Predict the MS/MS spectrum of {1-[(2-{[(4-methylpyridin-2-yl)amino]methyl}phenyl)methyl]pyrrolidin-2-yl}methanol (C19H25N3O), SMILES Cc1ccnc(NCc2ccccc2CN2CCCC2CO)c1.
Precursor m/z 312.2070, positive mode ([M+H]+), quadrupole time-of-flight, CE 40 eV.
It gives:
**Abundant** 105.071 [C8H9+]; 209.108 [C14H13N2+]; 211.124 [C14H15N2+]
**Less abundant** 92.051 [C6H6N+]; 103.055 [C8H7+]; 119.061 [C7H7N2+]; 204.139 [C13H18NO+]
**Low abundance** 91.055 [C7H7+]; 182.097 [C13H12N+]; 194.097 [C14H12N+]; 196.101 [C13H12N2+]
